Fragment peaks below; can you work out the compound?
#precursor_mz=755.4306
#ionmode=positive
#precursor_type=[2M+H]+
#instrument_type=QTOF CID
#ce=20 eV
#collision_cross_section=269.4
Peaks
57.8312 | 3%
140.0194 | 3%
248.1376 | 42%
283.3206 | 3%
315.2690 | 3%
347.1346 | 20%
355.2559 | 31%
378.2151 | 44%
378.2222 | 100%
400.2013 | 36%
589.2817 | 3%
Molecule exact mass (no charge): 377.2103. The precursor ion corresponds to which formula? C46H55N6O4+. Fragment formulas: 248.1376 C13H18N3O2+. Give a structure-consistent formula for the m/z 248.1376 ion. C13H18N3O2+. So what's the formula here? C23H27N3O2. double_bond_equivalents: 12. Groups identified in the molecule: amide, lactam, tertiary amine, benzene ring. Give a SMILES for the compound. CN(CC(=O)Nc1ccc(N2CCCC2=O)cc1)C1CCCc2ccccc21.
